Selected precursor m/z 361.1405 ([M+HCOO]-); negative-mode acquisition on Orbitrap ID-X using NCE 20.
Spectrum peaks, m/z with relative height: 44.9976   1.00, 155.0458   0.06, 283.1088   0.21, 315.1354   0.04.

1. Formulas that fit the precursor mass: C17H20N2O4 (0.0 ppm), C9H22ClFN6O3 (-0.9 ppm), C11H21N6O3P (+3.2 ppm); 21 CHNOPSFCl formulas within 5 ppm
2. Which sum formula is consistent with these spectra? C17H20N2O4
3. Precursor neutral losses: CH2O2 (formic acid from the adduct) to 315.1354
4. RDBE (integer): 9
5. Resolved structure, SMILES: COC1(CNC(=O)CN2C(=O)CCC2=O)Cc2ccccc2C1
